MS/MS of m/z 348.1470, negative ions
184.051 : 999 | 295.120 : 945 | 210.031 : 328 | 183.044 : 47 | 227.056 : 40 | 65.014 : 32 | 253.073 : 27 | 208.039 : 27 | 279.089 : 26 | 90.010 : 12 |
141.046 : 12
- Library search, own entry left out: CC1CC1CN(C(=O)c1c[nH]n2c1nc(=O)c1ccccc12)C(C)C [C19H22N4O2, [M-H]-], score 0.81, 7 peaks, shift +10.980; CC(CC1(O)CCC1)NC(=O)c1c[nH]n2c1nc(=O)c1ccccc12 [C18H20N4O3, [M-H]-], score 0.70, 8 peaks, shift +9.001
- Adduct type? [M-H]-
- What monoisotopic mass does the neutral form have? 349.1539
- Which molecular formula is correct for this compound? C19H19N5O2
- Which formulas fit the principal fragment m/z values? 295.120 C16H15N4O2-, 210.031 C11H4N3O2-, 184.051 C10H6N3O-
- So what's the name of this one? N-(2-cyanoethyl)-N-(1-cyclopropylethyl)-5-oxo-1H,5H-pyrazolo[1,5-a]quinazoline-3-carboxamide
- Structural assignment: CC(C1CC1)N(CCC#N)C(=O)c1c[nH]n2c1nc(=O)c1ccccc12
- Instrument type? Bruker timsTOF Pro 2
- Which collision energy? 40 eV
- Collision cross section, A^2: 182.3
